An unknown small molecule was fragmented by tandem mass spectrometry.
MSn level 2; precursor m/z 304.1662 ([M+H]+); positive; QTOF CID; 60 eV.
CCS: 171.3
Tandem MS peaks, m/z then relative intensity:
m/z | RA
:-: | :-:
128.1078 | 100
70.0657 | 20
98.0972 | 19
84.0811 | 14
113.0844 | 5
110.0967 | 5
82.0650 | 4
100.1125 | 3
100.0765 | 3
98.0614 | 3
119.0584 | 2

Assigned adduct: [M+H]+. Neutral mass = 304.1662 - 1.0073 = 303.1589 Da.
Against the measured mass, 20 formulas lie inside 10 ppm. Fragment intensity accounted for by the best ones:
C13H22FN3O4 -1.7 ppm, 100%
C16H21N3O3 +2.1 ppm, 100%
C14H26NO4P -3.4 ppm, 100%
C15H26ClNO3 -4.0 ppm, 100%
Equal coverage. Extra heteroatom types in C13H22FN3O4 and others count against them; C16H21N3O3 stands (+2.1 ppm, RDBE 8).
Key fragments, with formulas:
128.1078 C7H14NO+, loss of C9H8N2O2
113.0844 C6H11NO+, loss of C10H11N2O2
110.0967 C7H12N+, loss of C9H10N2O3
100.1125 C6H14N+, loss of C10H8N2O3
98.0972 C6H12N+, loss of C10H10N2O3
84.0811 C5H10N+, loss of C11H12N2O3
82.0650 C5H8N+, loss of C11H14N2O3
70.0657 C4H8N+, loss of C12H14N2O3
What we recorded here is 4-[2-(2-methylmorpholin-4-yl)propanoyl]-1,2,3,4-tetrahydroquinoxalin-2-one, with formula C16H21N3O3 and SMILES CC1CN(C(C)C(=O)N2CC(=O)Nc3ccccc32)CCO1.
